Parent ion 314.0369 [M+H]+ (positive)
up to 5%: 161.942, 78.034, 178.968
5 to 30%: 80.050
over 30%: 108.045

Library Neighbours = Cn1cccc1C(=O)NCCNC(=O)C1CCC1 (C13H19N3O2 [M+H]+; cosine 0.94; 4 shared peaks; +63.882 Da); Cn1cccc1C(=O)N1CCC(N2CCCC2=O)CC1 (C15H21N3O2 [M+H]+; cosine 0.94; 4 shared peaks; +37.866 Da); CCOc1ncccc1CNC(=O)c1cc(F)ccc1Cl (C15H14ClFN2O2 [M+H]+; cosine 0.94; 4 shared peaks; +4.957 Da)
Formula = C12H12ClN3O3S
Precursor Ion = C12H13ClN3O3S+
Fragments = 161.942 C4HClNO2S+, 108.045 C6H6NO+, 80.050 C5H6N+
Smiles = O=C(NCc1cccnc1OCC)c1snc(O)c1Cl
Name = 4-chloro-N-[(2-ethoxypyridin-3-yl)methyl]-3-hydroxy-1,2-thiazole-5-carboxamide
Instrument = Bruker timsTOF Pro 2
Collision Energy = 40 eV
Ccs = 171.2
